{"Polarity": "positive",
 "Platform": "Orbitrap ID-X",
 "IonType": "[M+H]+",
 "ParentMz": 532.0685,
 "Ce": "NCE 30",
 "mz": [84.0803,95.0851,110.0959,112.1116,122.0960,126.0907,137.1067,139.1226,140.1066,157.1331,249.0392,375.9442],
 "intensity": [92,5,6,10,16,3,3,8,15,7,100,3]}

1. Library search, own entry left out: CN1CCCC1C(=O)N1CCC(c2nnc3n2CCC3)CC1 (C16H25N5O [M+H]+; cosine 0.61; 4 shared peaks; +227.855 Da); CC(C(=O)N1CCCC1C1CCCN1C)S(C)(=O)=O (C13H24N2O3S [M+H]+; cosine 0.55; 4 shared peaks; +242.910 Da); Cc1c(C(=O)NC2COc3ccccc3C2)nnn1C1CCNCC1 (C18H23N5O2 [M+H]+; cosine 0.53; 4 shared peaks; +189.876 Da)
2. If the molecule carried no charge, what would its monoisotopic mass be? 531.0631
3. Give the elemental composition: C21H21F3IN3O2
4. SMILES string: C1CCNC(C2(O)CN(C(=O)c3ccc(F)c(F)c3Nc3ccc(I)cc3F)C2)C1
5. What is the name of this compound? Cobimetinib
